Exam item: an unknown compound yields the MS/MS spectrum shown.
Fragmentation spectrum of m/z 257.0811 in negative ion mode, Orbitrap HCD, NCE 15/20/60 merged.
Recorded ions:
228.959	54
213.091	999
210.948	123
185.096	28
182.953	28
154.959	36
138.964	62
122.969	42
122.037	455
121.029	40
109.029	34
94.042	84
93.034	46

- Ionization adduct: [M-H]-
- Which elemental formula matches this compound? C15H14O4
- Connectivity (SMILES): c1cccc(COc2ccc(CC(=O)O)cc2O)c1
